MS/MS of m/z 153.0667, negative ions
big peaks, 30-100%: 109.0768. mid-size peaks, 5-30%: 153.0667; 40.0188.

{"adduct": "[M-H]-", "formula": "C7H10N2O2", "fragments": "109.0768 C6H9N2-", "smiles": "CC(C)c1cc(C(=O)O)n[nH]1", "instrument": "Orbitrap ID-X", "collision_energy": "NCE 15"}
